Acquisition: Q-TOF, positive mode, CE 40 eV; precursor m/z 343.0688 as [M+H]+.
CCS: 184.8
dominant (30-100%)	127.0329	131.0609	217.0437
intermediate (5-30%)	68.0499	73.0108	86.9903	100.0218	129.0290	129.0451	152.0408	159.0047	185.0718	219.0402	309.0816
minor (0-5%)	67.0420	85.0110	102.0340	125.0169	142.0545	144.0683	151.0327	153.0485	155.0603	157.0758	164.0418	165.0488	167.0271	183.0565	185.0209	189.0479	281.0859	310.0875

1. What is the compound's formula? C16H14N4OS2
2. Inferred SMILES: N#Cc1ccc(N2CCC(Sc3nnc(C4CC4)s3)C2=O)cc1
